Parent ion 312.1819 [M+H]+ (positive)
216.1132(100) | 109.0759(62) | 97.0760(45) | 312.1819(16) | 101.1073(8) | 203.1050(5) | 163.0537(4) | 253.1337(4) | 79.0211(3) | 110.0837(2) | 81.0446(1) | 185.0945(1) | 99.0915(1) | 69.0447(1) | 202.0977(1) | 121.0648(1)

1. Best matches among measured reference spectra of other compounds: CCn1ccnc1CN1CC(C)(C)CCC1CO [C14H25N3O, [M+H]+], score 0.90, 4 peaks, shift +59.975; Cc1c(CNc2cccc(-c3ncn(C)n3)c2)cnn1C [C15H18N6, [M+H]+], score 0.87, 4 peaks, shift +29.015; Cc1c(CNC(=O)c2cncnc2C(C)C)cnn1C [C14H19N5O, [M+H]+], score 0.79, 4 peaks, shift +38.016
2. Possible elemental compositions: C17H21N5O (0.0 ppm), C9H23ClFN9 (-0.9 ppm), C17H29NS2 (+1.5 ppm), C9H25N7O3S (+2.1 ppm); 9 CHNOPSFCl formulas within 5 ppm
3. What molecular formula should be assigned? C17H21N5O
4. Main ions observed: 216.1132 C12H14N3O+, 203.1050 C11H13N3O+, 109.0759 C6H9N2+, 97.0760 C5H9N2+
5. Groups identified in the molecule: methoxy; benzene ring; imidazole
6. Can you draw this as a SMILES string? n1ccn(CC)c1CNc1ncc(-c2ccc(OC)cc2)n1C
7. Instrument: Orbitrap ID-X
8. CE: 30% (normalized)
